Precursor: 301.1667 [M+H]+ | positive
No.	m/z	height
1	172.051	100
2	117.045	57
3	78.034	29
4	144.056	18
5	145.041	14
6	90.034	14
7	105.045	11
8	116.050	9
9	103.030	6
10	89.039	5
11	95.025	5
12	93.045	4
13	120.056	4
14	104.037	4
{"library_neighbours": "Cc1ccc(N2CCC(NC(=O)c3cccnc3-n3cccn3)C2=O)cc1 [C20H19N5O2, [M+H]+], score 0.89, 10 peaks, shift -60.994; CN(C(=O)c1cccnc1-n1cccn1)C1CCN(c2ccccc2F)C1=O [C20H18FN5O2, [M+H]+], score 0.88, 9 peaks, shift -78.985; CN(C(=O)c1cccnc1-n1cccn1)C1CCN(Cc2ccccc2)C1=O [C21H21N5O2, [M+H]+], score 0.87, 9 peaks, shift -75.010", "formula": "C16H20N4O2", "fragments": "172.051 C9H6N3O+; 144.056 C8H6N3+; 120.056 C6H6N3+; 95.025 C4H3N2O+; 78.034 C5H4N+", "groups": "amide; alcohol; pyridine; pyrrolidine; pyrazole", "name": "{2-ethyl-1-[1-(pyridin-3-yl)-1H-pyrazole-4-carbonyl]pyrrolidin-2-yl}methanol", "smiles": "c1c(C(=O)N2CCCC2(CC)CO)cnn1-c1cccnc1", "instrument": "Bruker timsTOF Pro 2", "collision_energy": "60 eV", "ccs": "174.5"}
